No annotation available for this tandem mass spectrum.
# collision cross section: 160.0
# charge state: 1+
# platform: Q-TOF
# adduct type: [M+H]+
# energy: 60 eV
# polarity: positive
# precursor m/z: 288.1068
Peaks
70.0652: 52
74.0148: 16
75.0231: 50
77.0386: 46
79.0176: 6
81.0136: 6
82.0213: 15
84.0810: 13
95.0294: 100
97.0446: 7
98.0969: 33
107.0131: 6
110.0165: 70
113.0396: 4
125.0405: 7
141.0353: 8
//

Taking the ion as [M+H]+, the neutral mass is 288.1068 - 1.0073 = 287.0995 Da.
Of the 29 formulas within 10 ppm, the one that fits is C13H18FNO3S (+1.3 ppm, RDBE 5).
Annotated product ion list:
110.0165 C6H3FO+, loss of C7H16NO2S
98.0969 C6H12N+, loss of C7H7FO3S
95.0294 C6H4F+, loss of C7H15NO3S
84.0810 C5H10N+, loss of C8H9FO3S
82.0213 C5H3F+, loss of C8H16NO3S
77.0386 C6H5+, loss of C7H14FNO3S; phenyl
75.0231 C6H3+, loss of C7H16FNO3S
74.0148 C6H2+, loss of C7H17FNO3S
70.0652 C4H8N+, loss of C9H11FO3S
Structural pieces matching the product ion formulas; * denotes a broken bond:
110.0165 *Oc1cc(*)ccc1F
98.0969 *N1CCCCCC1
95.0294 *c1ccc(F)c(*)c1
Formula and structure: C13H18FNO3S; O=S(=O)(c1ccc(F)c(OC)c1)N1CCCCCC1
